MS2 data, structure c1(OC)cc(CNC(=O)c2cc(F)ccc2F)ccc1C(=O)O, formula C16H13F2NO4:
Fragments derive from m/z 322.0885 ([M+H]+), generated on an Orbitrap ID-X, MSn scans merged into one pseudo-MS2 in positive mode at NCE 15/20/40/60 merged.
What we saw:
n,m/z,intensità,assegnazione
1,63.0229,286,
2,89.0383,42,C7H5+
3,90.0462,31,C7H6+
4,91.0540,39,C7H7+
5,111.0239,38,
6,113.0197,31,C6H3F2+
7,119.0488,26,C8H7O+
8,131.0302,95,
9,134.0598,78,C8H8NO+
10,135.0438,61,C8H7O2+
11,137.0593,57,C8H9O2+
12,141.0144,999,C7H3F2O+
13,163.0625,31,C9H9NO2+
14,165.0543,45,C9H9O3+
15,304.0779,830,C16H12F2NO3+
16,322.0882,23,C16H14F2NO4+
